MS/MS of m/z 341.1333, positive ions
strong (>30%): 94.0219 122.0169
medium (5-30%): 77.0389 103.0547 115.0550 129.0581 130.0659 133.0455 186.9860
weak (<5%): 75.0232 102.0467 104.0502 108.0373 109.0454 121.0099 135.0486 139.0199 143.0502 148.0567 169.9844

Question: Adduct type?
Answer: [M+H]+
Question: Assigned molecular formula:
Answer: C16H21FN2O3S
Question: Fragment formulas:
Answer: 186.9860 C7H4FO3S+; 122.0169 C7H3FO+; 109.0454 C7H6F+; 94.0219 C6H3F+; 77.0389 C6H5+
Question: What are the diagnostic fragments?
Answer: 109.0454 = fluorobenzyl; 77.0389 = phenyl
Question: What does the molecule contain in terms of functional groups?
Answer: amide, sulfonamide, benzene ring, aryl fluoride
Question: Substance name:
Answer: 3-(cyclopropylsulfamoyl)-N-ethyl-4-fluoro-N-(2-methylprop-2-en-1-yl)benzamide
Question: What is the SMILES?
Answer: C=C(C)CN(CC)C(=O)c1ccc(F)c(S(=O)(=O)NC2CC2)c1
Question: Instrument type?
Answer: Bruker timsTOF Pro 2
Question: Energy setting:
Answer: 60 eV
Question: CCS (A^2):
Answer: 179.3
